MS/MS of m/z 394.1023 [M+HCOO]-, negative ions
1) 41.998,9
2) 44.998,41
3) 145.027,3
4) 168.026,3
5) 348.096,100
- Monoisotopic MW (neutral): 349.1038
- What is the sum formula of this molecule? C17H14F3N3O2
- So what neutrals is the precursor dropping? CH2O2 (formic acid from the adduct) to 348.096
- Give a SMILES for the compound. Cn1nccc1-c1ccc(CNC(=O)c2ccccc2C(F)(F)F)o1
- MS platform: Orbitrap ID-X
- Which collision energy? NCE 20%
